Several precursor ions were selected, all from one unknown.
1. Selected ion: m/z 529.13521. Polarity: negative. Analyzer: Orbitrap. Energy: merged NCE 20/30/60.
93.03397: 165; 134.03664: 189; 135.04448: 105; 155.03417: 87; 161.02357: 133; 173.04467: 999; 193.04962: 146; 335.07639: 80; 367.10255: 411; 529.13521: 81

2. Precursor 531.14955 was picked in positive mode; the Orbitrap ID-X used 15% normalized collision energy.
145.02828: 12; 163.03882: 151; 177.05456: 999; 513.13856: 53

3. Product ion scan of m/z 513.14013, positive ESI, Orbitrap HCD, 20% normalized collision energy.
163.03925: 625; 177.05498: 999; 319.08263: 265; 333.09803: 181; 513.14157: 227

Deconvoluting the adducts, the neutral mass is 530.1425 from 529.13521 as [M-H]-, 530.1423 from 531.14955 as [M+H]+, 530.1434 from 513.14013 as [M+H-H2O]+.
Formula	C26H26O12
Fragments	from the [M+H]+ precursor, 513.13856 C26H25O11+; 177.05456 C10H9O3+; 163.03882 C9H7O3+
Class	Organic oxygen compounds / Organooxygen compounds
Name	4-Caffeoyl-5-feruloylquinic acid
Smiles	COc1cc(C=CC(=O)OC2CC(O)(C(=O)O)CC(O)C2OC(=O)C=Cc2ccc(O)c(O)c2)ccc1O
